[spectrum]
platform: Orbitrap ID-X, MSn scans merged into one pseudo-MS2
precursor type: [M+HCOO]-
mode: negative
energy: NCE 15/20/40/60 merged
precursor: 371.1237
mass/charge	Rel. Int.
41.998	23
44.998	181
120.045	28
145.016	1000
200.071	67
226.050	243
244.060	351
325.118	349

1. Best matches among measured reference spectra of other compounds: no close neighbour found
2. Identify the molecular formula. C18H18N2O4
3. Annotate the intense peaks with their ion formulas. 325.118 C18H17N2O4-; 226.050 C13H8NO3-; 200.071 C12H10NO2-; 145.016 C8H3NO2-
4. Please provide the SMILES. CC(C)CNC(=O)c1ccc2c(c1)C(=O)N(Cc1ccco1)C2=O
